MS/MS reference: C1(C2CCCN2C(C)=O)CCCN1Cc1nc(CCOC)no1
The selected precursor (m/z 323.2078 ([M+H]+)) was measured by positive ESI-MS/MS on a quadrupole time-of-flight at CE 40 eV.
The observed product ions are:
195.150 (1.00),
153.139 (0.36),
136.113 (0.96),
126.092 (0.15),
124.113 (0.13),
110.097 (0.40),
84.081 (0.25)
